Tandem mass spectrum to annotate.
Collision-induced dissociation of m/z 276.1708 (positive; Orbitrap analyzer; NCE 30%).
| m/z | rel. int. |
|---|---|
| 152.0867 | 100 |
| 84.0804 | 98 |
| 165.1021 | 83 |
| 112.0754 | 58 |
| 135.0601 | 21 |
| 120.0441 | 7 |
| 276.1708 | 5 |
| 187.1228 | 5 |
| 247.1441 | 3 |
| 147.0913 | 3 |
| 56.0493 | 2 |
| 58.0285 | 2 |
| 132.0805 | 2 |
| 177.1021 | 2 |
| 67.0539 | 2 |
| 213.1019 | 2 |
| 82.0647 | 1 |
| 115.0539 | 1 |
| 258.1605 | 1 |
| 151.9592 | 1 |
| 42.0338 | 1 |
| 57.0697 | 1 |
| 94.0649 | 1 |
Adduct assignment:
[M+H]+
Formula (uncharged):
C15H21N3O2
Top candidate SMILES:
CCNC(=O)c1ccc(NC(=O)C2(C)CCNC2)cc1
